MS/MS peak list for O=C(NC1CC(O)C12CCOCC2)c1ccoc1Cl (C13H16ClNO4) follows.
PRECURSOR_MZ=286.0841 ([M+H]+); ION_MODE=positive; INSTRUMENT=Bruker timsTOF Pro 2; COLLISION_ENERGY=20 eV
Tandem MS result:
m/z | I | ion
----- | ----- | -----
128.974 | 100 | C5H2ClO2+
286.085 | 60 | C13H17ClNO4+
123.081 | 53 | C8H11O+
146.001 | 51 | C5H5ClNO2+
268.074 | 38 | C13H15ClNO3+
105.070 | 23 | C8H9+
238.063 | 17 | C12H13ClNO2+
93.070 | 10 | C7H9+
